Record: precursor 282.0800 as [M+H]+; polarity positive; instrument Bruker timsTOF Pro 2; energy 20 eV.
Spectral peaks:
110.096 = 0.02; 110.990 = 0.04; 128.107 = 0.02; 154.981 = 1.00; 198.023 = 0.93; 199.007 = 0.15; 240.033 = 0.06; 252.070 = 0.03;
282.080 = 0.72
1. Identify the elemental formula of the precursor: C13H16NO4S+
2. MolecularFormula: C13H15NO4S
3. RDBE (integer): 7
4. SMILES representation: O=C(O)c1ccc(C(=O)N2CCOCC2C2CC2)s1
